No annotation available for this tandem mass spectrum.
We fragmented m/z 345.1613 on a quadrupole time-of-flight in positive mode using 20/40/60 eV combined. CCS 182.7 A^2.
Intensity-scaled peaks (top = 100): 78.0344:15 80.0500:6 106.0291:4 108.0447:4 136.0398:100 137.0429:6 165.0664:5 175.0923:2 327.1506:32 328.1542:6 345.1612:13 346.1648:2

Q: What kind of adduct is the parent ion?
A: [M+H]+
Q: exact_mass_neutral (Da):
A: 344.1536
Q: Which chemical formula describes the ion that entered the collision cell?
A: C19H22FN2O3+
Q: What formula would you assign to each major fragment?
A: 327.1506 C19H20FN2O2+; 165.0664 C8H9N2O2+; 136.0398 C7H6NO2+; 80.0500 C5H6N+; 78.0344 C5H4N+
Q: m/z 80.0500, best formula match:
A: C5H6N+
Q: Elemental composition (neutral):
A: C19H21FN2O3
Q: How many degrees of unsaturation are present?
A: 10
Q: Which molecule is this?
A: 4-[(3-fluorophenyl)methyl]-1-(2-methoxypyridine-3-carbonyl)piperidin-4-ol
Q: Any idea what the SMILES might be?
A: COc1ncccc1C(=O)N1CCC(O)(Cc2cccc(F)c2)CC1
